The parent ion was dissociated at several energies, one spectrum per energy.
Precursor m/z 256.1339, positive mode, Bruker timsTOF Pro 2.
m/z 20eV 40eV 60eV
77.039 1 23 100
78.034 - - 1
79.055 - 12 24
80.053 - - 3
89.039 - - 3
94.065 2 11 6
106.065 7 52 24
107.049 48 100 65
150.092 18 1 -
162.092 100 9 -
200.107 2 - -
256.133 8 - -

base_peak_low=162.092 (C10H12NO+); base_peak_high=77.039 (C6H5+)
- Ion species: [M+H]+
- Fragment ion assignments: 162.092 C10H12NO+, 150.092 C9H12NO+, 107.049 C7H7O+, 106.065 C7H8N+, 94.065 C6H8N+, 79.055 C6H7+, 77.039 C6H5+
- Which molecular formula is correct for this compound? C16H17NO2
- Structural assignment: CCC(=O)Nc1cccc(COc2ccccc2)c1
